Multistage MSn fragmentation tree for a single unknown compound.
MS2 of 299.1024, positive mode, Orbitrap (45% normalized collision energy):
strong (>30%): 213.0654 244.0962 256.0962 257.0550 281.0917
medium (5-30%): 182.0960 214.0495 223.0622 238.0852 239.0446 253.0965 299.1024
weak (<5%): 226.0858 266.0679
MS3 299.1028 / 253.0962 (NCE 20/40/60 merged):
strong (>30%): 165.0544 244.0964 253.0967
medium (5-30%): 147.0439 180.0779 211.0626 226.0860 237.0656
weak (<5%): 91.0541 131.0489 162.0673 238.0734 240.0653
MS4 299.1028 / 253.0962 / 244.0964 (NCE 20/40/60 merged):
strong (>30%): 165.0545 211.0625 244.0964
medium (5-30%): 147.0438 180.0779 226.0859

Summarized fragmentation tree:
C16H15N2O4+, minus CH2O2 gives C15H13N2O2+
1. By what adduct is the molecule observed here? [M+H]+
2. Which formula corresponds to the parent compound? C16H14N2O4
3. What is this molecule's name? amlexanox
4. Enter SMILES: CC(C)c1ccc2oc3nc(N)c(C(=O)O)cc3c(=O)c2c1
